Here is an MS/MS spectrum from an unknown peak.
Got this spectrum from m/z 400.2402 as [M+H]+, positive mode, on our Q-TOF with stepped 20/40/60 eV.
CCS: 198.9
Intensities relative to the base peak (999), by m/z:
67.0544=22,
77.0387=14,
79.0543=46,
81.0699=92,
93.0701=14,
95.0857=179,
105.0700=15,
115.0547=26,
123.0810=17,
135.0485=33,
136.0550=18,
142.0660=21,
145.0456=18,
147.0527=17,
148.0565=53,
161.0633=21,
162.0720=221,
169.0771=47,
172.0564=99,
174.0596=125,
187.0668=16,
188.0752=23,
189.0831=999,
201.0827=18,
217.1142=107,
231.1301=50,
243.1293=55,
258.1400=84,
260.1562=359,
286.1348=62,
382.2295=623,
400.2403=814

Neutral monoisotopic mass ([M+H]+): 400.2402 - 1.0073 = 399.2329 Da
formula_candidates=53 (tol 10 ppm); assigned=C23H30FN3O2; error=+1.8 ppm; rdbe=10
Taking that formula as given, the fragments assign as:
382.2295 C23H29FN3O+, loss of water (H2O)
260.1562 C15H19FN3+, loss of C8H12O2
189.0831 C11H10FN2+, loss of C12H21NO2
174.0596 C10H7FN2+, loss of C13H24NO2
95.0857 C7H11+, loss of C16H20FN3O2
ID: CC1(C)Cc2c(cnn2-c2ccc(F)cc2)CN(C(=O)CC2CCCCC2O)C1  FORMULA: C23H30FN3O2
